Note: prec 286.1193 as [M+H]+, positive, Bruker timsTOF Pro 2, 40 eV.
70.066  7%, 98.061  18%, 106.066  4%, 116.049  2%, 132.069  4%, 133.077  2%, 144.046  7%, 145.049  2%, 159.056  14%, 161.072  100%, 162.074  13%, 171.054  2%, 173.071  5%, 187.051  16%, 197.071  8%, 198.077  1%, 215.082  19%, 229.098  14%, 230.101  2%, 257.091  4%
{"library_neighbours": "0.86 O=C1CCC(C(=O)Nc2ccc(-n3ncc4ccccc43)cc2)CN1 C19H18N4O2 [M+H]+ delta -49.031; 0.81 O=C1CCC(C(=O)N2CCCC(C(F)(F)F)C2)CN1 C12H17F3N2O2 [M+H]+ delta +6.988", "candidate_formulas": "C12H16FN3O4 (-1.6 ppm), C15H15N3O3 (+2.4 ppm), C13H20NO4P (-3.4 ppm), C7H20ClN7OS (-6.4 ppm); 28 CHNOPSFCl formulas within 10 ppm", "formula": "C15H15N3O3", "fragments": "215.082 C12H11N2O2+, 161.072 C9H9N2O+, 98.061 C5H8NO+", "smiles": "O=C1CCC(C(=O)Nc2cccc(-c3ncco3)c2)CN1"}
